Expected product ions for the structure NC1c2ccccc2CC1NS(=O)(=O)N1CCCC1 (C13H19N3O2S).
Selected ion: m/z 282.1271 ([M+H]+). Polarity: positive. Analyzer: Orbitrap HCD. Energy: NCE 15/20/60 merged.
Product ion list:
[41.038,3]|[43.054,3]|[68.049,8]|[70.065,17]|[72.081,9]
[103.054,76]|[117.070,3]|[130.065,100]|[134.027,9]|[201.139,41]
[265.101,48]|[282.128,3]
